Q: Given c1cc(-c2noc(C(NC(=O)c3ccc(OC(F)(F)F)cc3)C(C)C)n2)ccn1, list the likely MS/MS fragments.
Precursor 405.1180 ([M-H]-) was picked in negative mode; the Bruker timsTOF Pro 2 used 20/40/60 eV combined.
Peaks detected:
-----
(84.9906 15) "CF3O-"
(161.0222 6) "C7H4F3O-"
(173.0472 8) "C8H5N4O-"
(204.0284 44) "C8H5F3NO2-"
(258.0752 42) "C12H11F3NO2-"
(274.0699 12)
(301.0810 100)
(405.1188 93) "C19H16F3N4O3-"
-----
